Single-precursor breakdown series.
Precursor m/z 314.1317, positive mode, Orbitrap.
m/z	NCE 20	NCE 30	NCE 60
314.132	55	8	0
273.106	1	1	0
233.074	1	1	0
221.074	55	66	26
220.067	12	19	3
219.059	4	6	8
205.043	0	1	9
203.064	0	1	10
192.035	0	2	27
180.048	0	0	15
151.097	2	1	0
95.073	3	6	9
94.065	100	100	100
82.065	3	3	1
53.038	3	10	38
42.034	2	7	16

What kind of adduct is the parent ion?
[M+H]+
Peak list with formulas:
221.074 C11H13N2OS+, 220.067 C11H12N2OS+, 203.064 C11H11N2S+, 192.035 C9H8N2OS+, 94.065 C6H8N+, 53.038 C4H5+
Candidate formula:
C17H19N3OS
Q: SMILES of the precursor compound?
Cc1ccc(C)n1-n1c(C)nc2sc3c(c2c1=O)CCCC3
